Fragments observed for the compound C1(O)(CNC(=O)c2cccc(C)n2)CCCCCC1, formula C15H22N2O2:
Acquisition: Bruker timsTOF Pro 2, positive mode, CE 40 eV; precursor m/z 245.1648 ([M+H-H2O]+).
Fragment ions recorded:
#1 Mz 65.0382 Int 0.06 C5H5+
#2 Mz 67.0539 Int 0.19 C5H7+
#3 Mz 79.0541 Int 0.05 C6H7+
#4 Mz 81.0697 Int 0.12 C6H9+
#5 Mz 92.0497 Int 1.00 C6H6N+
#6 Mz 109.1010 Int 0.09 C8H13+
#7 Mz 120.0450 Int 0.12 C7H6NO+
#8 Mz 137.0703 Int 0.03 C7H9N2O+
Ion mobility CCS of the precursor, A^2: 165.3
